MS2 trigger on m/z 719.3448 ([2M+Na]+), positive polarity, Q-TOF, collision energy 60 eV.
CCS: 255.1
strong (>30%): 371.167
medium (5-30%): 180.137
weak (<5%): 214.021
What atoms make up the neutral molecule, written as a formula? C15H23F3N4O2. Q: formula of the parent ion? C30H46F6N8NaO4+. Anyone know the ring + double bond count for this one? 5.
